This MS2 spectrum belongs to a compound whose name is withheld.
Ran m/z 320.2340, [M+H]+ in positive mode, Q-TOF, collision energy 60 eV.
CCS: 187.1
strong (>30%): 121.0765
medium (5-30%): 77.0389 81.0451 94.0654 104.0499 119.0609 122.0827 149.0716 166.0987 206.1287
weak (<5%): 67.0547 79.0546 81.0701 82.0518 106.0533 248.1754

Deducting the [M+H]+ adduct from the precursor gives 320.2340 - 1.0073 = 319.2267 Da.
With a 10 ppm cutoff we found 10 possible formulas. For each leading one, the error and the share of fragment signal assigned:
C18H29N3O2 +2.3 ppm, 83%
C11H26FN9O +7.2 ppm, 23%
C16H28F3N3 +10.0 ppm, 28%
Checked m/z 149.0716 again - fits C8H9N2O+ under C18H29N3O2, nothing fits under C16H28F3N3.
Scoring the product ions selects C18H29N3O2 (mass error +2.3 ppm, RDBE 6).
Identify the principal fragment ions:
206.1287 C11H16N3O+, loss of C7H14O
166.0987 C8H12N3O+, loss of C10H18O
149.0716 C8H9N2O+, loss of C10H21NO
121.0765 C7H9N2+, loss of C11H21NO2
119.0609 C7H7N2+, loss of C11H23NO2
104.0499 C7H6N+, loss of C11H24N2O2
94.0654 C6H8N+, loss of C12H22N2O2
81.0701 C6H9+, loss of C12H21N3O2
81.0451 C4H5N2+, loss of C14H25NO2
Here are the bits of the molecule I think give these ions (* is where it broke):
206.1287 *C(C)C(*)NC(=O)C1CCn2cncc2C1
166.0987 *NC(=O)C1CCn2cncc2C1
149.0716 *C(=O)C1CCn2cncc2C1
121.0765 *C1CCn2cncc2C1
Hence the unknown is CCC1(CC)C(NC(=O)C2CCn3cncc3C2)C(C)C1OC, corresponding to C18H29N3O2.
